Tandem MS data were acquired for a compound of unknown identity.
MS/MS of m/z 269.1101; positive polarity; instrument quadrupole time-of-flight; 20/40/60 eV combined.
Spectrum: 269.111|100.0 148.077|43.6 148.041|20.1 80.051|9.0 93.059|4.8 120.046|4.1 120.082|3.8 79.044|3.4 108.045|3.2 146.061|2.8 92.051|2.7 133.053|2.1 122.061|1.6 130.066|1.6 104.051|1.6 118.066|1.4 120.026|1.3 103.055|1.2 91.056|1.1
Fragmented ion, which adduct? [M+H]+. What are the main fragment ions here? 148.041 C8H6NO2+. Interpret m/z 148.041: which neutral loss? C5H9F2N. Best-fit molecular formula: C13H14F2N2O2. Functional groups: amide, pyridine. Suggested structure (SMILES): O=C(C1CCOC1c1ccncc1)N1CC(F)(F)C1. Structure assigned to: rac-4-[(2R,3R)-3-(3,3-difluoroazetidine-1-carbonyl)oxolan-2-yl]pyridine.
